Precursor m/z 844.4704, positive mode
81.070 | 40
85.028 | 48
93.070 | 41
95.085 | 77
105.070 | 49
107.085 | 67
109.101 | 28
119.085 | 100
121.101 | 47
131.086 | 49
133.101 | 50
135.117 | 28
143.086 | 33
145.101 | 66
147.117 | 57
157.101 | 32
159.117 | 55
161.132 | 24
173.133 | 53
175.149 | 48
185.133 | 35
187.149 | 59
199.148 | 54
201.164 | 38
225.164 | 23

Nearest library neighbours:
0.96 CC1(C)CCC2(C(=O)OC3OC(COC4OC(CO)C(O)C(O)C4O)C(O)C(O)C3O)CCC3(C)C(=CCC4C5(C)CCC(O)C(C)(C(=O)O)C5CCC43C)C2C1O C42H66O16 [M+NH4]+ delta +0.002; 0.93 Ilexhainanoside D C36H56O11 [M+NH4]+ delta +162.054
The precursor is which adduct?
[M+NH4]+
Neutral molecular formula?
C42H66O16
Best-matching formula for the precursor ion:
C42H70NO16+
So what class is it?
Terpene glycosides
Connectivity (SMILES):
CC1CCC2(C(=O)OC3OC(COC4OC(CO)C(O)C(O)C4O)C(O)C(O)C3O)CCC3(C)C(=CCC4C5(C)CCC(O)C(C)(C(=O)O)C5CCC43C)C2C1(C)O
Instrument:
Orbitrap ID-X
Collision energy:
60% (normalized)
